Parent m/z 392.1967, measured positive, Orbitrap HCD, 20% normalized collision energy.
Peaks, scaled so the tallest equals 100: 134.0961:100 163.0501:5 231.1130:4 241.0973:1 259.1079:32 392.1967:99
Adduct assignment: [M+H]+. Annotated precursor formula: C23H26N3O3+. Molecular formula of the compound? C23H25N3O3. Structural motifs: amide, benzene ring, pyrimidine. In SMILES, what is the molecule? O=C(CCCCCn1c(=O)[nH]c2ccccc2c1=O)N1CCc2ccccc2C1.
